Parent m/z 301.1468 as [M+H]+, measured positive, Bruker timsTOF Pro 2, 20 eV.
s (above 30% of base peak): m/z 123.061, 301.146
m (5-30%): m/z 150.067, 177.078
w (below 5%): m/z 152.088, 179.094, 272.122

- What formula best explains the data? C16H17FN4O
- In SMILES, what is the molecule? Cc1ccc(F)cc1CNCCc1nnc(-c2ccco2)[nH]1
